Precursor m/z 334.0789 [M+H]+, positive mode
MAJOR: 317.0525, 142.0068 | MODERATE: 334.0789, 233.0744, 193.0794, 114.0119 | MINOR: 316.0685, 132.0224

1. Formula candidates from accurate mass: C14H15N5OS2 (-0.5 ppm), C11H13F2N5O3S (+2.7 ppm), C16H16ClN3OS (+4.1 ppm); 42 CHNOPSFCl formulas within 5 ppm
2. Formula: C14H15N5OS2
3. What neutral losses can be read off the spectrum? H3N (ammonia) to 317.0525
4. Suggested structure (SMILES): CC1CCc2c(sc(NC(=O)CSc3ncn[nH]3)c2C#N)C1
5. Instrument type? Orbitrap ID-X
6. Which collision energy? NCE 20%
